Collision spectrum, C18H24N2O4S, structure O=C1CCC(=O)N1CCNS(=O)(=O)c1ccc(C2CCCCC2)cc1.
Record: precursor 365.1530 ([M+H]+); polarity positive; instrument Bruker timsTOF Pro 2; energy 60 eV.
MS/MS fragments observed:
68.049  6 <C4H6N+> | 82.040  6 <C5H6O+> | 91.055  100 <C7H7+> | 98.059  9 <C5H8NO+> | 105.070  32 <C8H9+> | 107.088  10 | 117.072  13 | 125.005  14 <C6H5OS+> | 125.070  35 <C6H9N2O+> | 129.069  8 <C10H9+> | 129.072  5 | 131.085  14 <C10H11+> | 143.085  5 <C11H11+> | 159.118  10 <C12H15+>
